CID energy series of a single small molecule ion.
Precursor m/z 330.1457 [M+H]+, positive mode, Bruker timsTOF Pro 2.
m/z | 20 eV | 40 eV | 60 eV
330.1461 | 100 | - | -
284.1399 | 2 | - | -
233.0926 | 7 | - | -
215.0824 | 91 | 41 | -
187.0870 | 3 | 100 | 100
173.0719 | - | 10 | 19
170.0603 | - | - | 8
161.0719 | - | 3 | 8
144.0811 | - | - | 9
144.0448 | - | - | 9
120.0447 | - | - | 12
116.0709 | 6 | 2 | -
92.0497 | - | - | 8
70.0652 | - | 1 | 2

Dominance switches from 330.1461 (C17H20N3O4+) to 187.0870 (C11H11N2O+) across the collision energy range.
FRAGMENTS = 215.0824 C12H11N2O2+; 187.0870 C11H11N2O+; 173.0719 C10H9N2O+; 120.0447 C7H6NO+
FORMULA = C17H19N3O4
SMILES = O=C(O)C1CCCN1C(=O)CCCc1nc2ccccc2c(=O)[nH]1
